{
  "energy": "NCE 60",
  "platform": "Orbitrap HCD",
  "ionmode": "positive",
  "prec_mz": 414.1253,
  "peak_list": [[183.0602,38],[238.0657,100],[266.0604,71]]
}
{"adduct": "[M+H]+", "candidate_formulas": "C24H16FN3O3 (+1.1 ppm), C17H24N3O5PS (+1.4 ppm), C27H15N3O2 (+3.9 ppm), C16H21ClFN7OS (-5.0 ppm); 96 CHNOPSFCl formulas within 5 ppm", "formula": "C24H16FN3O3", "fragments": "238.0657 C15H9FNO+", "smiles": "COc1ccccc1-c1noc(-c2cn(-c3cccc(F)c3)c(=O)c3ccccc23)n1"}
